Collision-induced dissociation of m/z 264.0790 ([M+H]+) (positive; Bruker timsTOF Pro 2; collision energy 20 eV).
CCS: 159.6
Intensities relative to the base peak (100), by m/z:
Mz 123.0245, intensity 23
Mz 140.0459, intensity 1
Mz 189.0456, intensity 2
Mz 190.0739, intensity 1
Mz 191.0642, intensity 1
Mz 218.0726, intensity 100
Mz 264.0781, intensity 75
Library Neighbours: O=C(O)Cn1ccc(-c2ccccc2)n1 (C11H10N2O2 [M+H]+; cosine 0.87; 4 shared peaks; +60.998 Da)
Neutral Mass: 263.0706
Formula: C12H10FN3O3
Precursor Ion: C12H11FN3O3+
Fragments: 218.0726 C11H9FN3O+; 123.0245 C7H4FO+
Smiles: O=C(O)Cn1cc(NC(=O)c2ccccc2F)cn1
